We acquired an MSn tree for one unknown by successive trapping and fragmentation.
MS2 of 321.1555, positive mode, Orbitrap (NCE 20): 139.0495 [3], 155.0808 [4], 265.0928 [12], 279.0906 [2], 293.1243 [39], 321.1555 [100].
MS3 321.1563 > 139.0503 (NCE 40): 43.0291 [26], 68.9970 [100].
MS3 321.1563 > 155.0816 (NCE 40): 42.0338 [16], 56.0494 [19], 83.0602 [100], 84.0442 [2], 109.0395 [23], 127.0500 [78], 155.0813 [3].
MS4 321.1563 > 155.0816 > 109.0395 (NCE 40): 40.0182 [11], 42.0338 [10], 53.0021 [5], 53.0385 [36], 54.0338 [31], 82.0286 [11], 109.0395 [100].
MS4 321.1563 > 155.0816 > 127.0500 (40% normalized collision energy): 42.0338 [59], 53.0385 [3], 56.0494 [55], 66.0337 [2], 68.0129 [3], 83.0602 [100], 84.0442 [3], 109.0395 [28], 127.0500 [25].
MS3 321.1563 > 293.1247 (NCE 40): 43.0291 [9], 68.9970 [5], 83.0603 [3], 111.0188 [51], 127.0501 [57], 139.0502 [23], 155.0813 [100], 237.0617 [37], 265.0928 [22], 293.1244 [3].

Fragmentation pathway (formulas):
C15H21N4O4+ -(C9H14N2O2)-> C6H7N2O2+
C15H21N4O4+ -(C8H10N2O2)-> C7H11N2O2+ -(C2H6O)-> C5H5N2O+
C15H21N4O4+ -(C8H10N2O2)-> C7H11N2O2+ -(C2H4)-> C5H7N2O2+
C15H21N4O4+ -(C2H4)-> C13H17N4O4+
- which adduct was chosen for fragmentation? [M+H]+
- Chemical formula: C15H20N4O4
- Translate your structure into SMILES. O(CC)c1cc(OCC)nc(-n2ncc(C(=O)OCC)c2C)n1
